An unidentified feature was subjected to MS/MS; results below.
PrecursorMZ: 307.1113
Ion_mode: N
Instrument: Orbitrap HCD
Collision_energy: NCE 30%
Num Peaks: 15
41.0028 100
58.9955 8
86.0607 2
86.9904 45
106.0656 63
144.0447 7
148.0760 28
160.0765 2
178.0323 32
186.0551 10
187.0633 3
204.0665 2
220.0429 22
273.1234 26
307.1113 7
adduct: [M-H]-
precursor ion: C15H19N2O3S-
fragments: 220.0429 C11H10NO2S-, 178.0323 C9H8NOS-, 148.0760 C9H10NO-, 106.0656 C7H8N-, 86.9904 C3H3OS-, 58.9955 C2H3S-, 41.0028 C2HO-
formula: C15H20N2O3S
smiles: Cc1ccc(NC(=O)CSCC(=O)N2CCOCC2)cc1
